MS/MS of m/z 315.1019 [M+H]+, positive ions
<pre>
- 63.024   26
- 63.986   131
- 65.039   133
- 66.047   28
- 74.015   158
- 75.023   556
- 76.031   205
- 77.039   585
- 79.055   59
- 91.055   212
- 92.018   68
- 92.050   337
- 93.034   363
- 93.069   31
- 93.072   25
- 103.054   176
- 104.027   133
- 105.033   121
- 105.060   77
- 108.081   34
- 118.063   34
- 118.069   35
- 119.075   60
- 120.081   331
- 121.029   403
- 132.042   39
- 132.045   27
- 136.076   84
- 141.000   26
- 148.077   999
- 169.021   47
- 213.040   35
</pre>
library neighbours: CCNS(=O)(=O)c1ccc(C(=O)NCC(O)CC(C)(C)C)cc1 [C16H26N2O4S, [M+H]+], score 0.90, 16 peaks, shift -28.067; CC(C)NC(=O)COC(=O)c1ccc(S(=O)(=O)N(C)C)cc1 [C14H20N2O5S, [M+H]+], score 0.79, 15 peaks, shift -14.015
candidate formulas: C9H14F4N6S (+3.0 ppm), C13H18N2O5S (+3.1 ppm), C15H15N4O2P (+4.3 ppm), C10H22N2O5S2 (-7.6 ppm); 61 CHNOPSFCl formulas within 10 ppm
formula: C13H18N2O5S
rdbe: 6
smiles: CCNS(=O)(=O)c1ccc(C(=O)NCCC(=O)OC)cc1
instrument: Bruker timsTOF Pro 2
collision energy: 60 eV
ccs: 177.4
